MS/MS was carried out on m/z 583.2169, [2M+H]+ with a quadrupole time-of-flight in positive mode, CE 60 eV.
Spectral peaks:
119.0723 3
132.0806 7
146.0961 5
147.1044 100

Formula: C14H17N3O2S
Smiles: c1cccc2c1CCCCN2S(=O)(=O)c1cn(C)cn1
